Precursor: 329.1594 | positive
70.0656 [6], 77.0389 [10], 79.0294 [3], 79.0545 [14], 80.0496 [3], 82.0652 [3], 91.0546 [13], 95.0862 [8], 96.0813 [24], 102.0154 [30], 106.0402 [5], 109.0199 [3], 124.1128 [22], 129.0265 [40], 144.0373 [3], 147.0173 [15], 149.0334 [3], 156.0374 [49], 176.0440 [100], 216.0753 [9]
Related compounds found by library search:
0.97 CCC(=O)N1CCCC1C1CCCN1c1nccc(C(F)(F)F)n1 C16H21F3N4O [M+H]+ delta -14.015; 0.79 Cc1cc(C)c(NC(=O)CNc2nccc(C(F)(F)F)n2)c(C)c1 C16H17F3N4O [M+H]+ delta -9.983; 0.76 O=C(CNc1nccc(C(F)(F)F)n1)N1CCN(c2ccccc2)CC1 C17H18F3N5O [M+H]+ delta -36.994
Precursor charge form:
[M+H]+
Formulas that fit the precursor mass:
C15H19F3N4O (+3.1 ppm), C20H24O2S (+7.4 ppm), C14H27ClF2N2S (-9.2 ppm); 46 CHNOPSFCl formulas within 10 ppm
Top-ranked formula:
C15H19F3N4O
Which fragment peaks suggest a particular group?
70.0656 = pyrrolinium (proline/pyrrolidine immonium)
Write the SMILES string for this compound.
FC(F)(F)c1ccnc(N2CCCC2C2CCCN2C(C)=O)n1
Instrument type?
Bruker timsTOF Pro 2
Energy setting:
60 eV
Collision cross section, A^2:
168.7
